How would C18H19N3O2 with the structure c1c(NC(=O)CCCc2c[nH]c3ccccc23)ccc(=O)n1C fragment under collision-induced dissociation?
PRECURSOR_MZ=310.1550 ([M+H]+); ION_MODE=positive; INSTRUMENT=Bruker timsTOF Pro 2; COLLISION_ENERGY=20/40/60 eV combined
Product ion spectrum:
80.0499 ... 6% <C5H6N+>
82.0530 ... 6% <C4H6N2+>
107.0608 ... 8% <C6H7N2+>
110.0482 ... 16% <C5H6N2O+>
117.0576 ... 9% <C8H7N+>
117.0705 ... 3%
123.0562 ... 5% <C6H7N2O+>
124.0635 ... 4% <C6H8N2O+>
125.0718 ... 100% <C6H9N2O+>
130.0659 ... 39% <C9H8N+>
143.0737 ... 9% <C10H9N+>
144.0814 ... 25% <C10H10N+>
151.0508 ... 4% <C7H7N2O2+>
158.0968 ... 10% <C11H12N+>
167.0744 ... 6% <C12H9N+>
168.0816 ... 15% <C12H10N+>
179.0820 ... 5% <C9H11N2O2+>
186.0924 ... 56% <C12H12NO+>
193.0976 ... 5% <C10H13N2O2+>
310.1557 ... 93% <C18H20N3O2+>
CCS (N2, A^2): 170.2
